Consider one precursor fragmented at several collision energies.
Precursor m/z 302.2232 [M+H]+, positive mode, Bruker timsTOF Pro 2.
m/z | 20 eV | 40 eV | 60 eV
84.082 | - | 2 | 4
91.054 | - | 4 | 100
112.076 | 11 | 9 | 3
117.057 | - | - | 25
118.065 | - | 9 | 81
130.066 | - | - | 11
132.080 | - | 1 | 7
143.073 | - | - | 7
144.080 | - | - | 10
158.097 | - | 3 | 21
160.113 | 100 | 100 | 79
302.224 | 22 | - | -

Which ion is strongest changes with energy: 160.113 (C11H14N+) at the low end, 91.054 (C7H7+) at the high end.
What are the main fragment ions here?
160.113 C11H14N+, 158.097 C11H12N+, 144.080 C10H10N+, 130.066 C9H8N+, 118.065 C8H8N+, 117.057 C8H7N+, 112.076 C6H10NO+, 91.054 C7H7+
MolecularFormula:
C18H27N3O
What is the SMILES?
CN(Cc1ccccc1N1CCCC1)C(=O)C1CCNCC1
